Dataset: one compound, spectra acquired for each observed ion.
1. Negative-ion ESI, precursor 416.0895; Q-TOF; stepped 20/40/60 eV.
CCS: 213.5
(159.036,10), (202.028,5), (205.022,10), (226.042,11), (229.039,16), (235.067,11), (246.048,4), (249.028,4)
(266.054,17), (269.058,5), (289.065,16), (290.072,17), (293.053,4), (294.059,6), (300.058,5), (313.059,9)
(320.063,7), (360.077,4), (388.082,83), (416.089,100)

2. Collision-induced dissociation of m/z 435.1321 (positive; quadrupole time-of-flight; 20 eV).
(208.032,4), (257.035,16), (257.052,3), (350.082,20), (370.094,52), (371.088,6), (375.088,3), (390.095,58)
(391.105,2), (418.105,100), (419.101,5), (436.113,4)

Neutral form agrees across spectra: 417.0968 from 416.0895 as [M-H]-; 417.0983 from 435.1321 as [M+NH4]+.
formula	C18H11F4N7O
fragments	from the [M-H]- precursor, 313.059 C17H8F3N2O-; 289.065 C12H7F2N6O-; 229.039 C10H5F4N2-; 159.036 C9H4FN2-
smiles	O=C(Nc1cccc(-c2nnn[nH]2)c1)c1cnn(-c2ccc(F)cc2)c1C(F)(F)F
